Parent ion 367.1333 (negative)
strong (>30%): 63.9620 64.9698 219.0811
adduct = [M-H]-
neutral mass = 368.1406
formula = C17H24N2O5S
fragments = 219.0811 C8H15N2O3S-; 64.9698 HO2S-; 63.9620 O2S-
smiles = Cc1cc(S(=O)(=O)N2CCC3OCCN(C)C3C2)cc(C(=O)O)c1C
name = 2,3-dimethyl-5-({4-methyl-octahydro-2H-pyrido[4,3-b][1,4]oxazin-6-yl}sulfonyl)benzoic acid
instrument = Orbitrap ID-X
collision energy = 60% (normalized)
